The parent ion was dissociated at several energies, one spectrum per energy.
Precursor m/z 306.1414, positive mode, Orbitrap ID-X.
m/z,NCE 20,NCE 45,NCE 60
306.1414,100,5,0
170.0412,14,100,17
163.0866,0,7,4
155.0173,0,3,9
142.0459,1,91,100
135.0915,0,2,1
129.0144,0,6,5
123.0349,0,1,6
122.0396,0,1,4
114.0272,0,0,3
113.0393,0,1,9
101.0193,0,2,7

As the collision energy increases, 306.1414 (C16H18F2N3O+) gives way to 142.0459 (C7H6F2N+) as the dominant ion.
adduct	[M+H]+
fragments	170.0412 C8H6F2NO+, 142.0459 C7H6F2N+
formula	C16H17F2N3O
smiles	CN(C(=O)c1c2c(nn1C)CCCC2)c1cc(F)ccc1F
